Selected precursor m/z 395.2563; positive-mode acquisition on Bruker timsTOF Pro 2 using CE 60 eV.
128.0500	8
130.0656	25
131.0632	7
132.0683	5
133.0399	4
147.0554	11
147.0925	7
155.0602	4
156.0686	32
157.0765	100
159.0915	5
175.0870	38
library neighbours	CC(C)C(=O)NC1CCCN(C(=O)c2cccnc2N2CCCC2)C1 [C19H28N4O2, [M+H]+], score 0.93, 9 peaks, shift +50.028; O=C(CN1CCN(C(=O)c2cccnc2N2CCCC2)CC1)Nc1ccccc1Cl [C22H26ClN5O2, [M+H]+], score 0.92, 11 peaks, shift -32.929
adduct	[M+H]+
candidate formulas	C22H30N6O (+2.3 ppm), C18H35FN2O6 (+2.8 ppm), C23H35FO4 (-7.4 ppm); 39 CHNOPSFCl formulas within 10 ppm
formula	C22H30N6O
fragments	175.0870 C10H11N2O+; 157.0765 C10H9N2+; 156.0686 C10H8N2+; 147.0554 C8H7N2O+; 130.0656 C9H8N+
smiles	n1c(C)cc(N2CCN(C(=O)c3cccnc3N3CCCC3)CC2)nc1C(C)C
